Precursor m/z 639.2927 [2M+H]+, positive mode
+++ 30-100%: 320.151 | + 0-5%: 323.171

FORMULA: C18H17N5O
INSTRUMENT: Bruker timsTOF Pro 2
COLLISION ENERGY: 20 eV
CCS: 236.1
